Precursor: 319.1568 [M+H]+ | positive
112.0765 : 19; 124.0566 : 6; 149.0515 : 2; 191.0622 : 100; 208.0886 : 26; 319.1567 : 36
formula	C16H19FN4O2
fragments	208.0886 C10H11FN3O+, 191.0622 C10H8FN2O+, 112.0765 C6H10NO+
smiles	Cc1nc(C(NC(=O)C2CCC(N)C2)c2ccccc2F)no1
instrument	Bruker timsTOF Pro 2
collision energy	20 eV
ccs	179.7
